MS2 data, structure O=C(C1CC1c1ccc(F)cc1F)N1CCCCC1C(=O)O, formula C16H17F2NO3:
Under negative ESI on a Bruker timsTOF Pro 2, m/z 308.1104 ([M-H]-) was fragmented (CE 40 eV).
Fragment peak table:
<peaks>
93.014 <0.12>
113.020 <0.18>
132.038 <0.40>
133.046 <1.00>
179.031 <0.09>
214.103 <0.14>
216.119 <0.60>
244.114 <0.85>
</peaks>
